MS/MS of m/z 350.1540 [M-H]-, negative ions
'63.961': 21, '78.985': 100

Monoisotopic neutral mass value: 351.1617
Possible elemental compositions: C20H21F4N (+0.8 ppm), C17H25N3O3S (-1.1 ppm), C19H26ClNO3 (+3.3 ppm); 50 CHNOPSFCl formulas within 10 ppm
Which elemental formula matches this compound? C17H25N3O3S
Determine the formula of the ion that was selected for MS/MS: C17H24N3O3S-
Annotate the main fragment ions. 78.985 CH3O2S-; 63.961 O2S-
Detected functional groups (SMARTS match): amide, sulfone, pyridine
SMILES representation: N1(c2ccc(C(=O)NC3(C)CCS(=O)(=O)C3)cn2)CCCCCC1
Instrument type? Bruker timsTOF Pro 2
Which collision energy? 40 eV
CCS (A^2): 217.6
